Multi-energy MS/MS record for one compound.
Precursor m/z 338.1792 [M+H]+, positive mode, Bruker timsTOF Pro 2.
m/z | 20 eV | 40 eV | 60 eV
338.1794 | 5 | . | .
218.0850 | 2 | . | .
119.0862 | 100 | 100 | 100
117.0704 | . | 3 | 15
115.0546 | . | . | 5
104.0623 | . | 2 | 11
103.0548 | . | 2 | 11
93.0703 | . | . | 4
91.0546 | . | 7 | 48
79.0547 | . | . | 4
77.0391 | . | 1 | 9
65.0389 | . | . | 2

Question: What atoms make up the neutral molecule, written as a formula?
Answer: C18H27NO3S
Question: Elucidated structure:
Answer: Cc1cccc(C)c1CN(CC1CCCO1)C1CCS(=O)(=O)C1
Question: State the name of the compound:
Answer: 3-{[(2,6-dimethylphenyl)methyl][(oxolan-2-yl)methyl]amino}-1lambda6-thiolane-1,1-dione
